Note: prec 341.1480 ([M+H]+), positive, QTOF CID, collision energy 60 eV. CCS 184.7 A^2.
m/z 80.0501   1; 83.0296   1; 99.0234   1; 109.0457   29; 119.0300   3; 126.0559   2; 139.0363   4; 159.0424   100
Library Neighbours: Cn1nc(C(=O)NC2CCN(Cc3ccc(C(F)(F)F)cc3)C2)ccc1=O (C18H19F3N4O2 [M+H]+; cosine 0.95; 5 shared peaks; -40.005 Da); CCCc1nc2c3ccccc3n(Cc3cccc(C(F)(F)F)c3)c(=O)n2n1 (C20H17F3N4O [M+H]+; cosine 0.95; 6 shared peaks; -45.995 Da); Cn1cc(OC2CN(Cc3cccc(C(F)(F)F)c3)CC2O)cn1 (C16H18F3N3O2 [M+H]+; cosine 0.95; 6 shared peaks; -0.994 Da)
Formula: C17H19F3N2O2
Smiles: CC(CN1CC(c2cc(CO)on2)C1)c1ccc(C(F)(F)F)cc1
